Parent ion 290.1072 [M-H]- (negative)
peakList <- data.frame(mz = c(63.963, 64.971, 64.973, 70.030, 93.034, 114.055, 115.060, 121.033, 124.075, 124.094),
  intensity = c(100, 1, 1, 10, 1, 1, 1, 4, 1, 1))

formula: C12H21NO5S
smiles: CC(C)CS(=O)(=O)CCC(=O)N1CCC(C(=O)O)C1
instrument: Bruker timsTOF Pro 2
collision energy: 60 eV
ccs: 164.1
